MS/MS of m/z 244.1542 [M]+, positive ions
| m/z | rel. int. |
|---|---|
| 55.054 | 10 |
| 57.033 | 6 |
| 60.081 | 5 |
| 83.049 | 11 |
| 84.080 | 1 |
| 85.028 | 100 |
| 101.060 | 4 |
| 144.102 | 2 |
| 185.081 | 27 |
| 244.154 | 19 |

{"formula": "C12H22NO4+", "precursor_ion": "C12H22NO4+", "groups": "carboxylic acid, ester, quaternary ammonium", "smiles": "CC=C(C)C(=O)OC(CC(=O)O)C[N+](C)(C)C", "name": "Tigloyl-L-carnitine (chloride)", "instrument": "Orbitrap ID-X", "collision_energy": "stepped or merged NCE 20/30/60"}
